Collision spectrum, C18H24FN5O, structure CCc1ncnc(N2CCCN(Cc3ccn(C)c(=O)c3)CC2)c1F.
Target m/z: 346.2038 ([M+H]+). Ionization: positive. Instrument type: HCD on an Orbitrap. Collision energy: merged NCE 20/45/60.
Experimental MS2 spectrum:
mz,int
94.065,11
154.077,45
162.103,8
168.093,9
179.118,14
182.109,59
326.198,7
346.204,100
